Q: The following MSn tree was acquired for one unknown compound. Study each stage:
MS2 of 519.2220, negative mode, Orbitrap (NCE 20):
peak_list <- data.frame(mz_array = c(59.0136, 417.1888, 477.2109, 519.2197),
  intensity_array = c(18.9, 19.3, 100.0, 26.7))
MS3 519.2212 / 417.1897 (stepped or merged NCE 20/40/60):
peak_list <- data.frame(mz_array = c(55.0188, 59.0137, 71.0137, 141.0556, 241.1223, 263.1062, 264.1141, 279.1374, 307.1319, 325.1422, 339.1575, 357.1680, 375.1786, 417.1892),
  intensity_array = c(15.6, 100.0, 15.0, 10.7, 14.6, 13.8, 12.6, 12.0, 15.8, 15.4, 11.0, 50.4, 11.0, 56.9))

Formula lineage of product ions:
C27H35O10-, minus C4H6O3 gives C23H29O7-
{"adduct": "[M-H]-", "formula": "C27H36O10", "class": "Lipids and lipid-like molecules > Steroids and steroid derivatives > Hydroxysteroids", "smiles": "COC(=O)C1(C)C(OC(C)=O)CC(OC(C)=O)C2(C)c3c(O)cc(C(C)C)cc3C(O)C(OC(C)=O)C12"}
